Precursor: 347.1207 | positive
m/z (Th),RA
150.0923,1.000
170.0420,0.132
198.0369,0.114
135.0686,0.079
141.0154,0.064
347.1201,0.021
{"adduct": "[M+H]+", "neutral_mass": "346.1129", "candidate_formulas": "C18H16F2N2O3 (+1.5 ppm), C11H19N6O5P (-5.9 ppm), C13H25ClFO5P (+6.4 ppm), C11H21F2N2O6P (+8.4 ppm); 88 CHNOPSFCl formulas within 10 ppm", "formula": "C18H16F2N2O3", "precursor_ion": "C18H17F2N2O3+", "fragments": "198.0369 C9H6F2NO2+; 170.0420 C8H6F2NO+; 141.0154 C7H3F2O+", "smiles": "CN(C(=O)CNC(=O)c1cc(F)cc(F)c1)c1ccc2c(c1)CCO2", "name": "2-[(3,5-difluorophenyl)formamido]-N-(2,3-dihydro-1-benzofuran-5-yl)-N-methylacetamide", "instrument": "Bruker timsTOF Pro 2", "collision_energy": "20 eV", "ccs": "183.2"}
